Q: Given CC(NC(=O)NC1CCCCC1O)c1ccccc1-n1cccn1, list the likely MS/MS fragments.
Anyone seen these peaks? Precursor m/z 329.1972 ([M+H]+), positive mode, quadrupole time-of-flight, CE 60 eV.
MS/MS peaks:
intense [>30%]: 103.0549,130.0639,144.0813,156.0686,171.0921
moderate [5-30%]: 77.0394,81.0708,93.0455,98.0972,127.0548,129.0578,131.0717,143.0732,154.0655,155.0619
Collision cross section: 179.9
